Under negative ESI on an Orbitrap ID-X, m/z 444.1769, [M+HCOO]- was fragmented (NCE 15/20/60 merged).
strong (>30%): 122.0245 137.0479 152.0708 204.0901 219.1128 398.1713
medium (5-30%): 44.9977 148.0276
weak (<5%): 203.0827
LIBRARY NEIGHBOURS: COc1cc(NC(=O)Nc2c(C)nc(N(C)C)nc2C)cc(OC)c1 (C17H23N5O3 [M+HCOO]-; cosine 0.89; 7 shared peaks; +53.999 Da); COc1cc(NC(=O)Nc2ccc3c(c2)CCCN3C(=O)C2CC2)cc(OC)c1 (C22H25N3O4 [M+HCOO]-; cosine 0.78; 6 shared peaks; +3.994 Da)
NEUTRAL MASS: 399.1794
CANDIDATE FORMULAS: C16H26ClN7O3 (+0.3 ppm), C21H25N3O5 (-1.8 ppm), C21H31ClFNOS (-3.0 ppm), C17H21N9O3 (+4.9 ppm); 45 CHNOPSFCl formulas within 5 ppm
FORMULA: C21H25N3O5
PRECURSOR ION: C22H26N3O7-
FRAGMENTS: 398.1713 C21H24N3O5-; 219.1128 C12H15N2O2-; 204.0901 C11H12N2O2-; 152.0708 C8H10NO2-; 148.0276 C7H4N2O2-; 137.0479 C7H7NO2-
GROUPS: lactam, methoxy, urea, benzene ring
SMILES: c1cc(NC(=O)Nc2ccc3c(c2)N(C)C(=O)C(C)(C)CO3)c(OC)c(OC)c1
